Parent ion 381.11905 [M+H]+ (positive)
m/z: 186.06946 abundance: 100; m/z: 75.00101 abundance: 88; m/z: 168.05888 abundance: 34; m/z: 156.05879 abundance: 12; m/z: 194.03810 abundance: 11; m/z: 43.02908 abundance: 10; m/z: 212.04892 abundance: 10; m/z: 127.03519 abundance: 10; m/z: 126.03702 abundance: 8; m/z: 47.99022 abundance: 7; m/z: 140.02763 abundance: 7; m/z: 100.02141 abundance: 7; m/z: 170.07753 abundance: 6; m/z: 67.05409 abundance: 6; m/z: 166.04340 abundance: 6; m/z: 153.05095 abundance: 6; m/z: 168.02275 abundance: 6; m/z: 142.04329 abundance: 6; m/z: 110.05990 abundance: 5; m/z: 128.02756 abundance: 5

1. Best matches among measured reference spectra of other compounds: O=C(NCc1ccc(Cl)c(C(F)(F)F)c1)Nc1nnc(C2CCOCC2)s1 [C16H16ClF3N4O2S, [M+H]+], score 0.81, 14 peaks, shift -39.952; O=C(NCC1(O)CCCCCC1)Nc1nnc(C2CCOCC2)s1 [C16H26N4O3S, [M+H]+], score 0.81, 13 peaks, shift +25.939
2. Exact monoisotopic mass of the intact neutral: 380.1119
3. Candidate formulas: C17H18F2N4O2S (-0.2 ppm), C11H26ClFN4O3S2 (-0.3 ppm), C10H22ClFN4O8 (+2.0 ppm), C10H18F2N10S2 (-2.0 ppm), C9H26Cl2N8S2 (+5.0 ppm); 73 CHNOPSFCl formulas within 5 ppm
4. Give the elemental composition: C17H18F2N4O2S
5. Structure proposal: O=C(Nc1nnc(C2CCOCC2)s1)NC1CC1c1c(F)cccc1F
6. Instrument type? Orbitrap ID-X
7. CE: 60% (normalized)
